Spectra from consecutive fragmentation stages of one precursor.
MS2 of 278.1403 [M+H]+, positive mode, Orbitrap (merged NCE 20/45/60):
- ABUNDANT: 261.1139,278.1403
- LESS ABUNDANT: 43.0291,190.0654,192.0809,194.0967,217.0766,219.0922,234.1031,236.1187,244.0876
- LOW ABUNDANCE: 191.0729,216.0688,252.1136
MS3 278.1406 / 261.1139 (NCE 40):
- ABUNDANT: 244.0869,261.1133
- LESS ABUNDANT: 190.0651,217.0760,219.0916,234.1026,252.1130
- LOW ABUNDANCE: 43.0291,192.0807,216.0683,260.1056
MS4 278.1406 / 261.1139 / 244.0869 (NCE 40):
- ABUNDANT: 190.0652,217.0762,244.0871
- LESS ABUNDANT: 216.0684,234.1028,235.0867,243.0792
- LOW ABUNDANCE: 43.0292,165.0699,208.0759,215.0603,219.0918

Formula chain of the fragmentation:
C16H16N5+, minus H3N gives C16H13N4+, minus H3N gives C16H10N3+
Anyone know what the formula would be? C16H15N5
Structure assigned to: dapi
Predicted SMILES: N=C(N)c1ccc(-c2cc3ccc(C(=N)N)cc3[nH]2)cc1
